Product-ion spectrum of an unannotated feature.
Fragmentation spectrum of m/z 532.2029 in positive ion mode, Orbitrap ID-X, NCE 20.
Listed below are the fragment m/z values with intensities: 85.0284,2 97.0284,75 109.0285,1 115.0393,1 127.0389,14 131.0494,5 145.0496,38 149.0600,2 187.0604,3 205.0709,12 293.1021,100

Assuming [M+NH4]+, what neutral mass results? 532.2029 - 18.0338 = 514.1691 Da.
Accurate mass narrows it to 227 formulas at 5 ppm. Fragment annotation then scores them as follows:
C19H27ClN8O7 -0.1 ppm, 100%
C18H27N8O8P +0.2 ppm, 100%
C25H33ClFO6P +0.7 ppm, 100%
C23H30O13 +0.8 ppm, 100%
C24H34O8S2 -0.8 ppm, 100%
Tied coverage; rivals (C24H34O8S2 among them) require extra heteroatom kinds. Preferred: C23H30O13, +0.8 ppm, RDBE 9.
With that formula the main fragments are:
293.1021 C15H17O6+, loss of C8H17NO7
205.0709 C8H13O6+, loss of C15H21NO7
145.0496 C6H9O4+, loss of C17H25NO9
131.0494 C9H7O+, loss of C14H27NO12
127.0389 C6H7O3+, loss of C17H27NO10
97.0284 C5H5O2+, loss of C18H29NO11
Suggested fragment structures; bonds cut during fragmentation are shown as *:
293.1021 *C1(CO)OC(CO)C(OC(=O)C=Cc2ccccc2)C1O
205.0709 *C1OC(COC(C)=O)C(O)C(O)C1O
131.0494 *C(=O)C=Cc1ccccc1
Confirmed: CC(=O)OCC1OC(OC2(CO)OC(CO)C(OC(=O)C=Cc3ccccc3)C2O)C(O)C(O)C1O (C23H30O13).
Compound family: Cinnamic acids and derivatives / Cinnamic acid esters
